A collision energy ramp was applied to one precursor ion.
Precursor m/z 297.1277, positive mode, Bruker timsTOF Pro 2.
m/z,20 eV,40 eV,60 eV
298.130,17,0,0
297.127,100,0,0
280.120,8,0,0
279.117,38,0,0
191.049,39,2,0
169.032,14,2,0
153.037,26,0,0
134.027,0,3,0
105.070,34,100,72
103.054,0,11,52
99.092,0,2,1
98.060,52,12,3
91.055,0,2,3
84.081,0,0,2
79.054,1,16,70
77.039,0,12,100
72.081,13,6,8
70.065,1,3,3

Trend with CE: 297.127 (C14H21N2O3S+) dominant early, 77.039 (C6H5+) dominant late.
Question: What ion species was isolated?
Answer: [M+H]+
Question: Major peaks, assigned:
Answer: 279.117 C14H19N2O2S+; 169.032 C8H9O2S+; 153.037 C8H9OS+; 105.070 C8H9+; 103.054 C8H7+; 98.060 C5H8NO+; 77.039 C6H5+; 72.081 C4H10N+
Question: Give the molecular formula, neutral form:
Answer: C14H20N2O3S
Question: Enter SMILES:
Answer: Cc1ccc(C)c(S(=O)(=O)NCC(=O)N2CCCC2)c1
